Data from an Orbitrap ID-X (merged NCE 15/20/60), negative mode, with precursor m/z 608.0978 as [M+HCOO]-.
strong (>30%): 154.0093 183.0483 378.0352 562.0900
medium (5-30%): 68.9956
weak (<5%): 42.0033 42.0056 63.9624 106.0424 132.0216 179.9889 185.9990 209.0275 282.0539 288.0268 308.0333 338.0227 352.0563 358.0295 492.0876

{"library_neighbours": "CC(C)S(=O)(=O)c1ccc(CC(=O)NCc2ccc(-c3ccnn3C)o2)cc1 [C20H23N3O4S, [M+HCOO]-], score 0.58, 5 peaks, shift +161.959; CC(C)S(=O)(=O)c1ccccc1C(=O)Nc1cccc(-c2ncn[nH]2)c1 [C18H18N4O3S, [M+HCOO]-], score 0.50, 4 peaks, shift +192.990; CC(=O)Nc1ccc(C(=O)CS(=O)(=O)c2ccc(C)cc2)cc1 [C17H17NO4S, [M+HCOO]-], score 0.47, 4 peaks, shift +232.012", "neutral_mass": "563.1001", "formula": "C25H20F7NO4S", "fragments": "209.0275 C10H9O3S-; 183.0483 C9H11O2S-; 68.9956 CF3-", "smiles": "FC(F)(F)C(O)(c1ccc(-c2ccc(NC(=O)Cc3ccc(S(=O)(=O)CC)cc3)cc2)c(F)c1)C(F)(F)F"}
